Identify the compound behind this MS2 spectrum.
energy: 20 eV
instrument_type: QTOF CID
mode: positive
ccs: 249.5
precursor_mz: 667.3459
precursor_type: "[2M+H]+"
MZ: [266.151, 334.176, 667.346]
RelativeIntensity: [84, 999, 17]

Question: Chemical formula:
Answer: C17H23N3O4
Question: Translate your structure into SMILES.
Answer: CC1CCC(C(N)=O)CN1C(=O)C1CC(=O)N(Cc2ccco2)C1
